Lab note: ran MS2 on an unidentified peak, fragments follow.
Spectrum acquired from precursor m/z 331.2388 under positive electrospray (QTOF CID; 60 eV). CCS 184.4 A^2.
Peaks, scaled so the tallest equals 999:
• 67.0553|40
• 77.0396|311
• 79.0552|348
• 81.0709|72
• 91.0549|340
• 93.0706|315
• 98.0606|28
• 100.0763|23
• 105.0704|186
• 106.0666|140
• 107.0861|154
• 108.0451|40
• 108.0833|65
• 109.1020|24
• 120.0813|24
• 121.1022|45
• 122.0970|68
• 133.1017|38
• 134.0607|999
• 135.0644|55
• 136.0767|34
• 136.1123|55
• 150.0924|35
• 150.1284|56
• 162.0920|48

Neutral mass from [M+H]+: 331.2388 - 1.0073 = 330.2315 Da.
Of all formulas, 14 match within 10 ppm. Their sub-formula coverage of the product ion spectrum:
C13H30N8S +0.3 ppm, 59%
C20H30N2O2 +2.4 ppm, 93%
C15H31ClN6 +5.0 ppm, 66%
C13H27FN8O +7.1 ppm, 67%
C15H28F2N6 -8.6 ppm, 59%
Best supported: C20H30N2O2, mass error +2.4 ppm, RDBE 7.
MS2 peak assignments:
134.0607 C8H8NO+, loss of C12H23NO
107.0861 C8H11+, loss of C12H20N2O2
105.0704 C8H9+, loss of C12H22N2O2
93.0706 C7H9+, loss of C13H22N2O2
91.0549 C7H7+, loss of C13H24N2O2
79.0552 C6H7+, loss of C14H24N2O2
77.0396 C6H5+, loss of C14H26N2O2
The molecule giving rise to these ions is Cn1ccc(C(=O)N2CCC3(CCC(O)CC3)CC2)c1C1CCC1 (C20H30N2O2).
